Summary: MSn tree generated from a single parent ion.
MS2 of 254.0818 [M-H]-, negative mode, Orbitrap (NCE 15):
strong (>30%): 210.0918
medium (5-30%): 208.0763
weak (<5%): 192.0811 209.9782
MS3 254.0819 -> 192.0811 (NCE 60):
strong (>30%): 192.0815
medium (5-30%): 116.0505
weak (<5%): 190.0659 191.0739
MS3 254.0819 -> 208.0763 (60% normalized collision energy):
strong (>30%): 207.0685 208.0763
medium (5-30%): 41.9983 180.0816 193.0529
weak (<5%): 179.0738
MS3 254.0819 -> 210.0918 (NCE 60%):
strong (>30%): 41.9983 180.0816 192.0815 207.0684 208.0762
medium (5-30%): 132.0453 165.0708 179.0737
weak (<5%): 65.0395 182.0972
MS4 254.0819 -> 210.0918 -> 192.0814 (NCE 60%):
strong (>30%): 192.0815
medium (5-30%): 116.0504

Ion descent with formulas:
C15H12NO3- -(CH2O3)-> C14H10N-
C15H12NO3- -(CH2O2)-> C14H10NO-
C15H12NO3- -(CO2)-> C14H12NO- -(H2O)-> C14H10N-
- Formula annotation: C15H13NO3
- Molecule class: Benzenoids > Benzene and substituted derivatives > Benzophenones
- Identified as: Amfenac
- Structure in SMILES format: Nc1c(CC(=O)O)cccc1C(=O)c1ccccc1
